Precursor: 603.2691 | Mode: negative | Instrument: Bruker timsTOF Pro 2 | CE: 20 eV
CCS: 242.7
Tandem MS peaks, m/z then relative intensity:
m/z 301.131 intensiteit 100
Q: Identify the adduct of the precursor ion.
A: [2M-H]-
Q: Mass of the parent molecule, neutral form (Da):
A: 302.1379
Q: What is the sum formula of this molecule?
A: C15H18N4O3
Q: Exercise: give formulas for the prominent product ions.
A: 301.131 C15H17N4O3-
